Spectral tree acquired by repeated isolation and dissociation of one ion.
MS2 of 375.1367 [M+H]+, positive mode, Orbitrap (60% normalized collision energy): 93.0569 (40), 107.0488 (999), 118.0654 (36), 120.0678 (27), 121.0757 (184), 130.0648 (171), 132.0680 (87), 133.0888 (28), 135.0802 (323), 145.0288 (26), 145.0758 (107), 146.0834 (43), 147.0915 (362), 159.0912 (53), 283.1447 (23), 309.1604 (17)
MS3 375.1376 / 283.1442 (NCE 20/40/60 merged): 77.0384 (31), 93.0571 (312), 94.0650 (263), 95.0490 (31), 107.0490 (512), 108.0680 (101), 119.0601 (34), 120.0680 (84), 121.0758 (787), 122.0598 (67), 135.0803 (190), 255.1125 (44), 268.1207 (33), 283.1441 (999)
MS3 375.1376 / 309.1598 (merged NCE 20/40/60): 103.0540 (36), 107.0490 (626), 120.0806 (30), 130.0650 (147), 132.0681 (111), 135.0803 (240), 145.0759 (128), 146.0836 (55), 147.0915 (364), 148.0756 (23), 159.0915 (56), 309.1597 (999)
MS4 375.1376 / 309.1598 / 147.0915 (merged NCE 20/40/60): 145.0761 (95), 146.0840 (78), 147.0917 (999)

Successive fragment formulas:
C19H23N2O4S+, minus C2H4O2S gives C17H19N2O2+
C19H23N2O4S+, minus H2O2S gives C19H21N2O2+, minus C10H10O2 gives C9H11N2+
Formula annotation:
C19H22N2O4S
Deduced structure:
CCOc1ccc(CC(=O)Nc2ccc(N3CCCS3(=O)=O)cc2)cc1
